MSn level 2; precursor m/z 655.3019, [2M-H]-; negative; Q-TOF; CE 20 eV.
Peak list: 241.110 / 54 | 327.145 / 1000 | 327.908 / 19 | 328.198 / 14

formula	C17H20N4O3
precursor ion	C34H39N8O6-
fragments	327.145 C17H19N4O3-, 241.110 C13H13N4O-
rdbe	10
smiles	Nc1c(C(=O)Nc2cccc(C3CCCCC3)c2)[nH]c(=O)[nH]c1=O
